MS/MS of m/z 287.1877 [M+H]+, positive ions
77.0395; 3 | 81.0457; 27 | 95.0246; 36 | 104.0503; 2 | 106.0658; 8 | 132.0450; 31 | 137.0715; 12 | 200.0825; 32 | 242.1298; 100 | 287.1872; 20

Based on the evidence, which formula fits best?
C16H22N4O
Interpreted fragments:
242.1298 C14H16N3O+; 200.0825 C11H10N3O+; 95.0246 C4H3N2O+
Loss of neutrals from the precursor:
C2H7N (dimethylamine or ethylamine) to 242.1298
Annotated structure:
CC(C)n1ccc(C(=O)Nc2ccccc2CN(C)C)n1
Instrument:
Bruker timsTOF Pro 2
Energy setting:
stepped 20/40/60 eV
